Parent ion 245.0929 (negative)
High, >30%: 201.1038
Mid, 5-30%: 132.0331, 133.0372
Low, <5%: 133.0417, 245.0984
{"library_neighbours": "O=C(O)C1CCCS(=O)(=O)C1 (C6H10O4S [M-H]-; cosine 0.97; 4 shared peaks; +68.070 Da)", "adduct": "[M-H]-", "candidate_formulas": "C13H14N2O3 (-1.1 ppm), C8H14F4N2O2 (+4.2 ppm), C11H19O4P (-7.8 ppm); 15 CHNOPSFCl formulas within 10 ppm", "formula": "C13H14N2O3", "precursor_ion": "C13H13N2O3-", "fragments": "201.1038 C12H13N2O-; 133.0417 C7H5N2O-; 132.0331 C7H4N2O-", "smiles": "O=C(O)C1CCCN(c2nc3ccccc3o2)C1", "instrument": "Bruker timsTOF Pro 2", "collision_energy": "20 eV", "ccs": "163.9"}
